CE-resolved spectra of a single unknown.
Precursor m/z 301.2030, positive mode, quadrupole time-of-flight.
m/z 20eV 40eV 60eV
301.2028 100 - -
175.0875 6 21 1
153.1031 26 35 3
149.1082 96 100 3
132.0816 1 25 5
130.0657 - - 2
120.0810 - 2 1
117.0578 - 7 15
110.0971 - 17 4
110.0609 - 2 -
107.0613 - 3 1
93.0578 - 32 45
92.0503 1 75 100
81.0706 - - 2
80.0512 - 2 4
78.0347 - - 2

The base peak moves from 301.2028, C17H25N4O+, at the lowest energy to 92.0503, C6H6N+, at the highest.
What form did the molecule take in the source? [M+H]+
Assign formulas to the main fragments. 175.0875 C10H11N2O+, 153.1031 C8H13N2O+, 149.1082 C9H13N2+, 132.0816 C9H10N+, 117.0578 C8H7N+, 110.0971 C7H12N+, 93.0578 C6H7N+, 92.0503 C6H6N+
Assigned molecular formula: C17H24N4O
Proposed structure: O=C(NC1CC12CCNCC2)N(Cc1ccccn1)C1CC1
